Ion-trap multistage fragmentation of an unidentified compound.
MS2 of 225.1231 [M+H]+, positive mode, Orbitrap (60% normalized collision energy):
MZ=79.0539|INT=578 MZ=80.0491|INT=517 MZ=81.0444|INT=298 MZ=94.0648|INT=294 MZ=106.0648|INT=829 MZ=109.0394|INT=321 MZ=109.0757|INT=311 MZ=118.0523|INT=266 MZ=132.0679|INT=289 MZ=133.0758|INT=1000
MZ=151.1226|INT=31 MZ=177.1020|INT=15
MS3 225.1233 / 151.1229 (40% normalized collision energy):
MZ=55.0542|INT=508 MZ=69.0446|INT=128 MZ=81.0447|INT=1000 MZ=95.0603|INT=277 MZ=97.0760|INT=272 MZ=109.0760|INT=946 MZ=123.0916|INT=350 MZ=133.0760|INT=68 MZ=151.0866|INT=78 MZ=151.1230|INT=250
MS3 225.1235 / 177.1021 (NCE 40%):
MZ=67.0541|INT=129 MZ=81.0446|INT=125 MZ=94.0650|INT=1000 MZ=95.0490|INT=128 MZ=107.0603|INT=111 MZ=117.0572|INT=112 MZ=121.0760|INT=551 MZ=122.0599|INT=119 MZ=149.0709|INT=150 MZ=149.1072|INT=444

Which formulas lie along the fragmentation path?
C11H17N2O3+, minus C2H2O3 gives C9H15N2+
C11H17N2O3+, minus CH4O2 gives C10H13N2O+
Formula: C11H16N2O3
Smiles: CCn1cc(C(=O)O)c(C2CCOCC2)n1
Name: 1-ethyl-3-(oxan-4-yl)-1H-pyrazole-4-carboxylic acid
